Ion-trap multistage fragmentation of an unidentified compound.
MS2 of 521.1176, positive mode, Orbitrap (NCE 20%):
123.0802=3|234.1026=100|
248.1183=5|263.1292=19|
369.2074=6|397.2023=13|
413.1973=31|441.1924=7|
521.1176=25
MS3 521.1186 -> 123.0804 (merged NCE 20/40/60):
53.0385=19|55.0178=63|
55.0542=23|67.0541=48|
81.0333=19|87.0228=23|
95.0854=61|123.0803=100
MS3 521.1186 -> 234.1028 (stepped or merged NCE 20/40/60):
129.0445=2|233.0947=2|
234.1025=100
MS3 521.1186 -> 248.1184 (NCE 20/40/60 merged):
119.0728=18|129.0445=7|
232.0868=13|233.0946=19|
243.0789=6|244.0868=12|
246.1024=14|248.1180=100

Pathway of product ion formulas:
C26H26BrN4O3+ -(C18H15BrN4O2)-> C8H11O+
C26H26BrN4O3+ -(C11H14BrNO3)-> C15H12N3+
C26H26BrN4O3+ -(C10H12BrNO3)-> C16H14N3+
- What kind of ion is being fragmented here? [M+H]+
- Based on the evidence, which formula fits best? C26H25BrN4O3
- Compound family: Carboxylic acids and derivatives / Amino acids, peptides, and analogues
- Annotated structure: O=C(O)C(Cc1ccc(Nc2nccc3ccncc23)cc1)NC1=C(Br)C(=O)C12CCCCC2
- Name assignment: Zaurategrast
